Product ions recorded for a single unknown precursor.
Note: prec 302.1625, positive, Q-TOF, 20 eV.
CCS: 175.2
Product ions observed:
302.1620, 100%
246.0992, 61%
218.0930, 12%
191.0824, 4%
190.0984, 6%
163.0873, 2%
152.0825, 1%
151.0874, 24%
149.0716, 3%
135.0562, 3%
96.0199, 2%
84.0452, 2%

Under [M+H]+, neutral M equals 302.1625 - 1.0073 = 301.1552 Da.
22 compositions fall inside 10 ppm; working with C15H19N5O2 (+4.5 ppm; RDBE 9).
Formulas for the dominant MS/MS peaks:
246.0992 C11H12N5O2+, loss of butene (C4H8)
151.0874 C8H11N2O+, loss of C7H9N3O
Give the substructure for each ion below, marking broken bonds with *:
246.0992 *n1cc(C(=O)N2CCOc3nc(C)ccc32)nn1
151.0874 *N1CCOc2nc(C)ccc21
The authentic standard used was 1-tert-butyl-4-{6-methyl-1H,2H,3H-pyrido[2,3-b][1,4]oxazine-1-carbonyl}-1H-1,2,3-triazole, C15H19N5O2, SMILES Cc1ccc2c(n1)OCCN2C(=O)c1cn(C(C)(C)C)nn1.
